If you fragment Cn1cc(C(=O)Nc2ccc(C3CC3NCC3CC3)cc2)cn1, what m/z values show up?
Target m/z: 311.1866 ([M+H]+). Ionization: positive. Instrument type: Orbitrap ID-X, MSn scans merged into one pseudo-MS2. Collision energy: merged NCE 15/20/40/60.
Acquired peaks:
{"productMz": [42.0339, 53.0386, 54.0338, 55.0179, 82.0287, 83.0603, 103.0542, 109.0396, 130.0651, 240.1133, 311.1872], "intensity": [34, 76, 24, 21, 47, 96, 30, 1000, 35, 462, 32], "ann": ["C2H4N+", "C4H5+", "C3H4N+", "", "", "C4H7N2+", "C8H7+", "C5H5N2O+", "C9H8N+", "C14H14N3O+", "C18H23N4O+"]}
